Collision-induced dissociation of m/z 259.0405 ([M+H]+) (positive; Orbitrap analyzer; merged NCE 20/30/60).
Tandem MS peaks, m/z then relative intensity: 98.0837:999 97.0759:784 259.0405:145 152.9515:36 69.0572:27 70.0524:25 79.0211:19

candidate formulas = C14H7FO4 (+1.5 ppm), C11H12Cl2N2O (+2.2 ppm), C8H13Cl2FN2O2 (-2.3 ppm), C11H8F2O5 (-2.9 ppm), C9H11ClN4OS (-3.8 ppm); 19 CHNOPSFCl formulas within 5 ppm
formula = C11H12Cl2N2O
precursor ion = C11H13Cl2N2O+
fragments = 98.0837 C5H10N2+; 97.0759 C5H9N2+
rdbe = 6
class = Halobenzenes
groups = benzene ring, aryl chloride
smiles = CC(Oc1c(Cl)cccc1Cl)C1=NCCN1
name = Lofexidine
